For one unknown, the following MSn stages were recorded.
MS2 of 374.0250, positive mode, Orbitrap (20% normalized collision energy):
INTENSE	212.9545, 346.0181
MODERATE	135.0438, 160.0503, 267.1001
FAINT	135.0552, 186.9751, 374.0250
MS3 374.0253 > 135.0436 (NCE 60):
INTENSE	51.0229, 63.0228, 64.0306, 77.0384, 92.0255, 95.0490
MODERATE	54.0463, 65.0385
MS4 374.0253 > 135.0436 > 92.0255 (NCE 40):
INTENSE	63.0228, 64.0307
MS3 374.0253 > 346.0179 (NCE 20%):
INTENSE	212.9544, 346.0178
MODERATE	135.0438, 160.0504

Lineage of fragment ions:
C15H13BrN5O2+ -(C7H6BrN5)-> C8H7O2+ -(C2H3O)-> C6H4O+
C15H13BrN5O2+ -(N2)-> C15H13BrN3O2+
- What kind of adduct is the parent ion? [M+H]+
- Formula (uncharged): C15H12BrN5O2
- Write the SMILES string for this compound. c1ccc(NC(=O)c2cc(OC)ccc2Br)cc1-c1nn[nH]n1
